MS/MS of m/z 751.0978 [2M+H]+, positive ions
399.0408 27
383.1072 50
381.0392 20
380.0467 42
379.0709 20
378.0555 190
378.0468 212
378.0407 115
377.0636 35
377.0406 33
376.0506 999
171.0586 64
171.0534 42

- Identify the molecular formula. C17H14ClN3O3S
- Give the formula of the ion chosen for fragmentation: C34H29Cl2N6O6S2+
- Output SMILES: S(C)(=O)(=O)c1cc(NC(=O)c2cnn(-c3ccccc3)c2)ccc1Cl
- Instrument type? Bruker timsTOF Pro 2
- Energy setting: 40 eV
